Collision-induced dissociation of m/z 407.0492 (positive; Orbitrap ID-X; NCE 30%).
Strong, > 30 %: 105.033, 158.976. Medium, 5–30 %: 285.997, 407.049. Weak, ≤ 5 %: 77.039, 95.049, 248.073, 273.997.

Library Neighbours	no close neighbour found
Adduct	[M+H]+
Formula	C18H16Cl2N4OS
Smiles	Cn1c(CNC(=O)c2ccccc2)nnc1SCc1ccc(Cl)c(Cl)c1
